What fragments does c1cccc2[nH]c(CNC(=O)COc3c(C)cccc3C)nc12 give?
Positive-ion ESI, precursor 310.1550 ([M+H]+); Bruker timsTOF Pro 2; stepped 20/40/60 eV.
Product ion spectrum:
105.0701: 10 = C8H9+
119.0608: 45 = C7H7N2+
130.0529: 14 = C8H6N2+
131.0608: 81 = C8H7N2+
132.0681: 44 = C8H8N2+
146.0718: 96 = C8H8N3+
158.0479: 53 = C9H6N2O+
189.0902: 33
310.1556: 100 = C18H20N3O2+
